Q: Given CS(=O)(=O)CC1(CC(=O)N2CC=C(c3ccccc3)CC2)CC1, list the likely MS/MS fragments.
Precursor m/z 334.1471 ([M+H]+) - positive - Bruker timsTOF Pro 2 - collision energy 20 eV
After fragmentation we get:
124.0758 4 C7H10NO+
125.0826 3 C7H11NO+
128.0626 4 C10H8+
143.0861 69 C11H11+
147.0480 17 C6H11O2S+
160.1128 7 C11H14N+
175.0429 100 C7H11O3S+
177.0397 5
186.0916 8 C12H12NO+
192.0696 5 C7H14NO3S+
204.0696 58 C8H14NO3S+
206.0653 2
254.1540 11 C17H20NO+
334.1476 37 C18H24NO3S+
